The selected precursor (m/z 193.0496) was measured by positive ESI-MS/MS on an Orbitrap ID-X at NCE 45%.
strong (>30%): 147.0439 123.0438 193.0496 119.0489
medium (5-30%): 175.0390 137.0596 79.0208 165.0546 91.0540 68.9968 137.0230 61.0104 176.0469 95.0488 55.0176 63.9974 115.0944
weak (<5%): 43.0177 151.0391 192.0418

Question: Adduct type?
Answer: [M+H]+
Question: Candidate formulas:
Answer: C10H8O4 (+0.3 ppm), C8H10F2OS (+1.5 ppm), C5H9ClN4O2 (+4.8 ppm)
Question: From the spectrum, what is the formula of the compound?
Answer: C10H8O4
Question: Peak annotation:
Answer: 175.0390 C10H7O3+; 165.0546 C9H9O3+; 147.0439 C9H7O2+
Question: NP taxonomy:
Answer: Polyketides / Naphthalenes
Question: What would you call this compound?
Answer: 1,3,6,8-Tetrahydroxynaphthalene
Question: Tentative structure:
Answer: Oc1cc(O)c2c(O)cc(O)cc2c1
